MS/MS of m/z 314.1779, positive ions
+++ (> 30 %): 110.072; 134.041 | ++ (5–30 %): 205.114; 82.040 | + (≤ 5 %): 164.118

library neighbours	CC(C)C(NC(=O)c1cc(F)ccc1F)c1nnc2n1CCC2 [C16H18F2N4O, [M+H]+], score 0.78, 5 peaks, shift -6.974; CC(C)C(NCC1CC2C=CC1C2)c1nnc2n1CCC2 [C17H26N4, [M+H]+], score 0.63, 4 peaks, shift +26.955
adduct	[M+H]+
candidate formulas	C17H20FN5 (+1.1 ppm), C13H25F2NO5 (+1.7 ppm), C13H28FNO4S (-5.4 ppm), C12H27NO8 (-9.7 ppm); 25 CHNOPSFCl formulas within 10 ppm
formula	C17H20FN5
precursor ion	C17H21FN5+
fragments	205.114 C12H14FN2+, 134.041 C8H5FN+, 110.072 C5H8N3+
smiles	CC(C)C(NCc1cc(C#N)ccc1F)c1nnc2n1CCC2
instrument	Bruker timsTOF Pro 2
collision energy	40 eV
ccs	168.2
